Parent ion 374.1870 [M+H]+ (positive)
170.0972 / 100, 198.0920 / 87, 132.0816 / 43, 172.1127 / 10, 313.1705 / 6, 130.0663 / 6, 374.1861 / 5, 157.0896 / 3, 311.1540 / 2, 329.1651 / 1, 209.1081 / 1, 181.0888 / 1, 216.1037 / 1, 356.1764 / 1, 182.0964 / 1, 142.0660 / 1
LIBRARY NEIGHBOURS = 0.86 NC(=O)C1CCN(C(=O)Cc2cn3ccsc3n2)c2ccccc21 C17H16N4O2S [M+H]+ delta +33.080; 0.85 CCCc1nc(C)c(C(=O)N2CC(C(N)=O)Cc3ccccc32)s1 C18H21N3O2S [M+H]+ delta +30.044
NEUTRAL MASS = 373.1790
FORMULA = C23H23N3O2
RDBE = 14
SMILES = Cc1nc2ccccc2c(C)c1CC(=O)N1Cc2ccccc2CC1C(N)=O
INSTRUMENT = Bruker timsTOF Pro 2
COLLISION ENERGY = 40 eV
CCS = 192.1
